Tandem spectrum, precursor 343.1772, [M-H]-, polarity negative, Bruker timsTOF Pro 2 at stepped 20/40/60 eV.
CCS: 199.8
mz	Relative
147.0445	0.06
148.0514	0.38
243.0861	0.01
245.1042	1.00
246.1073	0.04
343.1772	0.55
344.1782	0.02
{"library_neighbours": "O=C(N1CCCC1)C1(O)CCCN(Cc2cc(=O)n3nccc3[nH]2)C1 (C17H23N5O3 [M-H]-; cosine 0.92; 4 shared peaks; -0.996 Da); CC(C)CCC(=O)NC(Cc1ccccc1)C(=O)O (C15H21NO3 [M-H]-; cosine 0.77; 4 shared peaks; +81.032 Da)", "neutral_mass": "344.1848", "candidate_formulas": "C18H24N4O3 (-1.1 ppm), C13H24F4N4O2 (+2.7 ppm), C17H29ClN2O3 (-6.4 ppm); 45 CHNOPSFCl formulas within 10 ppm", "formula": "C18H24N4O3", "fragments": "245.1042 C12H13N4O2-; 148.0514 C7H6N3O-", "groups": "amide, benzene ring, pyrrolidine, imidazole", "smiles": "CC(C)(C)CC(=O)N1CCCC1C(=O)Nc1ccc2[nH]c(=O)[nH]c2c1"}
